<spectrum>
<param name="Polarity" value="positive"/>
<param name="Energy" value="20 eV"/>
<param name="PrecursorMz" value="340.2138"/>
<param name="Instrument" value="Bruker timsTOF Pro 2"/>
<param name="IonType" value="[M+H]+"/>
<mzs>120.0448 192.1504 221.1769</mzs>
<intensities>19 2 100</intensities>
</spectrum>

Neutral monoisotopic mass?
339.2059
What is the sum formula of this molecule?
C19H25N5O
Interpreted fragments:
221.1769 C12H21N4+; 120.0448 C7H6NO+
Ring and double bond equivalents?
10
Structure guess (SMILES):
CC(C)c1n[nH]c(C2CN(C(=O)Cc3ccncc3)CC2C2CC2)n1
